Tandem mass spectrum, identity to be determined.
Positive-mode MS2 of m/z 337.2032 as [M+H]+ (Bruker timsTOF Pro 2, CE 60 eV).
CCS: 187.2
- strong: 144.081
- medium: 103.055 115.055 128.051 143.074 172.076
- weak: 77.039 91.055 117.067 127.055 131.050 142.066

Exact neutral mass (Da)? 336.1950
What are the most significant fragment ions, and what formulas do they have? 172.076 C11H10NO+; 144.081 C10H10N+; 143.074 C10H9N+; 128.051 C9H6N+; 77.039 C6H5+
What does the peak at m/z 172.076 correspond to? C11H10NO+
Precursor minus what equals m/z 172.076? C9H15N3
State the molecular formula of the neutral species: C20H24N4O
How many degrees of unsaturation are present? 11
Functional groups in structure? tertiary amine; benzene ring; pyridine; piperidine; pyrazole
Structure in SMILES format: Cn1cc(C2CCN(Cc3cc4ccccc4n(C)c3=O)CC2)cn1
